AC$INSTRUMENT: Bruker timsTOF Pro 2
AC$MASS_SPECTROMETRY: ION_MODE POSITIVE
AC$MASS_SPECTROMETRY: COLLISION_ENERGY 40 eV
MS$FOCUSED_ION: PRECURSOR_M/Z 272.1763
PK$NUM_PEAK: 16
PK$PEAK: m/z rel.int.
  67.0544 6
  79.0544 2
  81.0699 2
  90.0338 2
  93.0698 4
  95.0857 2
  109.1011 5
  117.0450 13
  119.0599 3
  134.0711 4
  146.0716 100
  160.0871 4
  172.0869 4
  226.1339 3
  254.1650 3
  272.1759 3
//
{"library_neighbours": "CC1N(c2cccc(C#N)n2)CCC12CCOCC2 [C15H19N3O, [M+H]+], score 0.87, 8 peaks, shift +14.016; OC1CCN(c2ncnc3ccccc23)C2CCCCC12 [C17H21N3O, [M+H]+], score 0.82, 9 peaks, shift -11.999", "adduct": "[M+H]+", "candidate_formulas": "C16H21N3O (+2.1 ppm), C14H26NO2P (-4.0 ppm), C10H23F2N3O3 (-6.4 ppm), C11H21F4N3 (+6.9 ppm); 8 CHNOPSFCl formulas within 10 ppm", "formula": "C16H21N3O", "smiles": "Cc1nc(N2CCC3(O)CCCCC3C2)ccc1C#N"}
